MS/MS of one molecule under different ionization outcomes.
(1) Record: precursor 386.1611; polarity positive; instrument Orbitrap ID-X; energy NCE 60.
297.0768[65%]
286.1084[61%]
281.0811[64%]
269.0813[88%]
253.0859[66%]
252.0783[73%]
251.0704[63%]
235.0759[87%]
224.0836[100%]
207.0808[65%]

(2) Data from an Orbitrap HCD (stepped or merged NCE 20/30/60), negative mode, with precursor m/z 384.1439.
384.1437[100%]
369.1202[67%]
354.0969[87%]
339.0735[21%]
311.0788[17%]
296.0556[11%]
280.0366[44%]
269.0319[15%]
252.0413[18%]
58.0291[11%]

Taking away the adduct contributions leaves 385.1538 from 386.1611 as [M+H]+; 385.1512 from 384.1439 as [M-H]-.
Formula	C21H23NO6
Fragments	from the [M+H]+ precursor, 269.0813 C16H13O4+, 253.0859 C16H13O3+, 252.0783 C16H12O3+, 235.0759 C16H11O2+, 224.0836 C15H12O2+
Np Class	Alkaloids / Tyrosine alkaloids
Smiles	COc1c(O)cc2c(c1OC)-c1ccc(OC)c(=O)cc1C(NC(C)=O)CC2
Name	3-Desmethylcolchicine
Reported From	Colchicum autumnale, Colchicum robustum, Colchicum turcicum, Colchicum soboliferum, among others
